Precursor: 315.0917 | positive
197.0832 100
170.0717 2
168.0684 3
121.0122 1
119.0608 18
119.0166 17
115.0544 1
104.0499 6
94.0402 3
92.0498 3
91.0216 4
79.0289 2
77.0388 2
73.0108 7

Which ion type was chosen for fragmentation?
[M+H]+
Formula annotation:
C15H14N4O2S
Diagnostic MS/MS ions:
77.0388 = phenyl
Resolved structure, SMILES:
CC(CSc1ccc2nnc(-c3ccccc3)n2n1)C(=O)O
State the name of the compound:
2-methyl-3-({3-phenyl-[1,2,4]triazolo[4,3-b]pyridazin-6-yl}sulfanyl)propanoic acid
Which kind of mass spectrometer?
Bruker timsTOF Pro 2
CE:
40 eV
Collision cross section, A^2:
168.5
